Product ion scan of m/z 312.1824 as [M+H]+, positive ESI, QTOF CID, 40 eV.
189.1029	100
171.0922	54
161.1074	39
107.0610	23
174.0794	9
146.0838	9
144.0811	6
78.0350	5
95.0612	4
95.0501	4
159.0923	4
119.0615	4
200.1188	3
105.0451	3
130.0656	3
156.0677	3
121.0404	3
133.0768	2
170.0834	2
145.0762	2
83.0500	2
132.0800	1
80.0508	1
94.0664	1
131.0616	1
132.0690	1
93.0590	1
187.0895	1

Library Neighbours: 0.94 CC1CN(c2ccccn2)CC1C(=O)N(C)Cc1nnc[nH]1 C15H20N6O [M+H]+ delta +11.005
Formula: C17H21N5O
Precursor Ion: C17H22N5O+
Fragments: 189.1029 C11H13N2O+; 171.0922 C11H11N2+; 161.1074 C10H13N2+; 146.0838 C9H10N2+; 144.0811 C10H10N+; 107.0610 C6H7N2+; 95.0612 C5H7N2+; 78.0350 C5H4N+
Groups: amide, pyridine, pyrrolidine
Smiles: CC1CN(c2ccccn2)CC1C(=O)NCCc1cnccn1
